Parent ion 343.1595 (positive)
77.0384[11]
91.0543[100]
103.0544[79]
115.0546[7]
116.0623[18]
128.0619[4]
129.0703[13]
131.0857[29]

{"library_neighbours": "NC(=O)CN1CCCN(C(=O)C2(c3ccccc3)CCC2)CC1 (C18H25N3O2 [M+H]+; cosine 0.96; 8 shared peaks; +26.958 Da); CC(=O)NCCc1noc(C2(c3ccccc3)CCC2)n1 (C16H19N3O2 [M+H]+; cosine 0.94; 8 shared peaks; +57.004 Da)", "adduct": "[M+H]+", "formula": "C18H22N4OS", "fragments": "131.0857 C10H11+, 103.0544 C8H7+, 91.0543 C7H7+", "groups": "amide; benzene ring; piperazine", "smiles": "Cc1nsc(N2CCN(C(=O)C3(c4ccccc4)CCC3)CC2)n1", "instrument": "Bruker timsTOF Pro 2", "collision_energy": "60 eV", "ccs": "178.4"}
